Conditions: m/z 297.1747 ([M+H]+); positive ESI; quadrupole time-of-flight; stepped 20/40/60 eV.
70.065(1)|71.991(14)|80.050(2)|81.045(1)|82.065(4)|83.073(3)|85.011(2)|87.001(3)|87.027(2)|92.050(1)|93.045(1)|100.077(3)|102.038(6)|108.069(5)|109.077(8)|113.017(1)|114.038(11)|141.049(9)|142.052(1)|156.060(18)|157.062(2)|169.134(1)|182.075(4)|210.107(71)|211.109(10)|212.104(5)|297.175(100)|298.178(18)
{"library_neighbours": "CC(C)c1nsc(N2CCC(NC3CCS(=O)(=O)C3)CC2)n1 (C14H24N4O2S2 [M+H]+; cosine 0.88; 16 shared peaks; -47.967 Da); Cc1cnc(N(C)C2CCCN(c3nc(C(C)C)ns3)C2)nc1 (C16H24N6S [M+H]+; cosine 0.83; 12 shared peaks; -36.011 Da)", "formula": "C14H24N4OS", "fragments": "210.107 C10H16N3S+; 156.060 C6H10N3S+; 141.049 C6H9N2S+", "groups": "tertiary amine; morpholine; pyrrolidine", "smiles": "CC(C)c1nsc(N2CCCC2CN2CCOCC2)n1", "name": "4-({1-[3-(propan-2-yl)-1,2,4-thiadiazol-5-yl]pyrrolidin-2-yl}methyl)morpholine"}
